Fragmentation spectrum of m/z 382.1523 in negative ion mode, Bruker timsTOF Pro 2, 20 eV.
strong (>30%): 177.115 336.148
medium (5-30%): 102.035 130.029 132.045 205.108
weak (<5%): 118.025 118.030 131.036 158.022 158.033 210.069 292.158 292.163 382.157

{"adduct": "[M+HCOO]-", "neutral_mass": "337.1539", "formula": "C18H19N5O2", "rdbe": "12", "smiles": "N#Cc1ccc(OCC(=O)N2CCC(Nc3cccnn3)CC2)cc1", "name": "4-(2-oxo-2-{4-[(pyridazin-3-yl)amino]piperidin-1-yl}ethoxy)benzonitrile"}
